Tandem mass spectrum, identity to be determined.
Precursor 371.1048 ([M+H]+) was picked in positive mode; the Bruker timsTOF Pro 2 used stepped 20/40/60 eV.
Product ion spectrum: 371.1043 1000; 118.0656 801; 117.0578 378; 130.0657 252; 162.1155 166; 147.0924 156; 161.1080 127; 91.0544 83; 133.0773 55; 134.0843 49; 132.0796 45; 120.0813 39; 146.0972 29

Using [M+H]+, the arithmetic 371.1048 - 1.0073 gives 370.0975 Da for M.
formula_candidates=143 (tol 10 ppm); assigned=C17H17F3N2O2S; error=+3.4 ppm; rdbe=9
Major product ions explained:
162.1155 C10H14N2+, loss of C7H4F3O2S
134.0843 C8H10N2+, loss of C9H8F3O2S
132.0796 C9H10N+, loss of C8H8F3NO2S
120.0813 C8H10N+, loss of C9H8F3NO2S
118.0656 C8H8N+, loss of C9H10F3NO2S
117.0578 C8H7N+, loss of C9H11F3NO2S
91.0544 C7H7+, loss of C10H11F3N2O2S; benzyl/tropylium
Hit: 4-methyl-1-[2-(trifluoromethyl)benzenesulfonyl]-2,3,4,5-tetrahydro-1H-1,4-benzodiazepine, C17H17F3N2O2S, CN1CCN(S(=O)(=O)c2ccccc2C(F)(F)F)c2ccccc2C1
